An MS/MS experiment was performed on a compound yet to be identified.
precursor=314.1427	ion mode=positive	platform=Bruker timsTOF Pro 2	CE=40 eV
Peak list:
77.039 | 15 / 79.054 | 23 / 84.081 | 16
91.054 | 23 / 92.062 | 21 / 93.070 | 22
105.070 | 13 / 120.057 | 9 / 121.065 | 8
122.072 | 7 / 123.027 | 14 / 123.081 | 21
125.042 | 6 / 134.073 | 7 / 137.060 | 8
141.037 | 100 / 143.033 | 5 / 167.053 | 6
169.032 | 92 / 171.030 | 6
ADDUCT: [M+H]+
FORMULA: C15H23NO4S
SMILES: CCOc1cc(C)c(C)cc1S(=O)(=O)NCC1CCCO1
NAME: 2-ethoxy-4,5-dimethyl-N-[(oxolan-2-yl)methyl]benzene-1-sulfonamide
